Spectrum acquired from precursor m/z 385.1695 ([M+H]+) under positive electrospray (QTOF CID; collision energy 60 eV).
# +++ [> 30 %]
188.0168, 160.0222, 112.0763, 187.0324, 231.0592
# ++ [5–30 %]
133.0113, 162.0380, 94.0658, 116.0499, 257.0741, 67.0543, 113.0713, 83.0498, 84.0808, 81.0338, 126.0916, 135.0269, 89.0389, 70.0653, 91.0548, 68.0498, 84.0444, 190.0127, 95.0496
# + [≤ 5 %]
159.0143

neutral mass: 384.1620
precursor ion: C20H25N4O2S+
fragments: 188.0168 C10H6NOS+, 160.0222 C9H6NS+, 112.0763 C6H10NO+
formula: C20H24N4O2S
rdbe: 11
groups: amide; lactam; tertiary amine; benzene ring; piperazine; thiazole
smiles: c1(-c2csc(C(=O)N3CCN(C4CCNC(=O)CC4)CC3)n2)ccccc1
name: 5-[4-(4-phenyl-1,3-thiazole-2-carbonyl)piperazin-1-yl]azepan-2-one
